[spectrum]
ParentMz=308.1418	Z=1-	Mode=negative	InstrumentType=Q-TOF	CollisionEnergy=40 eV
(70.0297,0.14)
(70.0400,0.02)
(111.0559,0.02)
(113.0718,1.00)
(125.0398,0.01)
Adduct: [M-H]-
Formula: C15H20FN3O3
Fragments: 113.0718 C5H9N2O-; 70.0297 C3H4NO-
Groups: amide; methoxy; urea; benzene ring; pyrrolidine; aryl fluoride
Smiles: N(C(=O)N1CCC(C(N)=O)C1)C(C)c1ccc(OC)c(F)c1
